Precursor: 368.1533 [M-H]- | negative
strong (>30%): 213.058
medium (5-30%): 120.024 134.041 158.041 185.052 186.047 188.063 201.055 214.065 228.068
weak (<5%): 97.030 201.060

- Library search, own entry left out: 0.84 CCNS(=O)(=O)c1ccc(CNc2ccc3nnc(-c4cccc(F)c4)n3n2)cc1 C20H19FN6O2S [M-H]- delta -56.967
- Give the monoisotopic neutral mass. 369.1601
- Which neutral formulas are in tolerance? C19H20FN5O2 (+1.3 ppm), C11H25ClFN9S (-5.5 ppm), C14H27NO10 (-7.9 ppm), C19H25F2NO2S (+8.6 ppm), C24H20FN3 (-9.6 ppm); 62 CHNOPSFCl formulas within 10 ppm
- What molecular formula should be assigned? C19H20FN5O2
- Interpreted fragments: 228.068 C11H7FN5-, 213.058 C11H6FN4-
- What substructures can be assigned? alcohol, benzene ring, aryl fluoride
- Can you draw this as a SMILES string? OC1C2CC(CNc3ccc4nnc(-c5ccc(F)cc5)n4n3)C(C2)C1O
- Which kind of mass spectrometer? Bruker timsTOF Pro 2
- Which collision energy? 60 eV
- Collision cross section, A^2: 187.7
